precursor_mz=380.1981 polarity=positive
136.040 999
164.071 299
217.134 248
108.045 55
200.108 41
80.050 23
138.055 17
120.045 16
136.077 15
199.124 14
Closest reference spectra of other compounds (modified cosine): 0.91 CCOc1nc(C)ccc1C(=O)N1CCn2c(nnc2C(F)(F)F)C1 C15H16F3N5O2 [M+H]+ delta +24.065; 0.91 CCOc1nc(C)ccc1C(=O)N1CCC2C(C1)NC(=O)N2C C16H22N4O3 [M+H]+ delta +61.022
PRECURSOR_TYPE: [M+H]+
Candidate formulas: C22H25N3O3 (+3.2 ppm), C14H29N5O5S (+5.0 ppm), C17H31F2N3S2 (-5.1 ppm); 56 CHNOPSFCl formulas within 10 ppm
Determine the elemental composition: C22H25N3O3
Product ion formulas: 217.134 C13H17N2O+; 200.108 C13H14NO+; 164.071 C9H10NO2+; 136.040 C7H6NO2+; 108.045 C6H6NO+
Connectivity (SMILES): CCOc1nc(C)ccc1C(=O)N1CCC(C2C(=O)Nc3ccccc32)CC1
Common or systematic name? 3-[1-(2-ethoxy-6-methylpyridine-3-carbonyl)piperidin-4-yl]-2,3-dihydro-1H-indol-2-one
MS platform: Bruker timsTOF Pro 2
CE: 40 eV
CCS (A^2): 194.5
